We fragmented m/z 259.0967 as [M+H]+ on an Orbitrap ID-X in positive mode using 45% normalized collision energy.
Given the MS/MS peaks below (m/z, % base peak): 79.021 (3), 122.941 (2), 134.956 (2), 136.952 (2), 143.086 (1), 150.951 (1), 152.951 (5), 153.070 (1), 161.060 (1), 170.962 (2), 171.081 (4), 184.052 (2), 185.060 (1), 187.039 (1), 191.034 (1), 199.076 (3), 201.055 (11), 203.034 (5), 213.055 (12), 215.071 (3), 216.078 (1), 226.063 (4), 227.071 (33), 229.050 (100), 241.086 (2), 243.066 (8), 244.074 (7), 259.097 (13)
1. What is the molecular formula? C15H14O4
2. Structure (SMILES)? COc1c2c(cc3oc(=O)ccc13)OC(C)(C)C=C2
3. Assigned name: Xanthoxyletin
4. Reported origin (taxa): Clausena excavata, Citrus maxima, Pleiospermium alatum, Clausena harmandiana and others
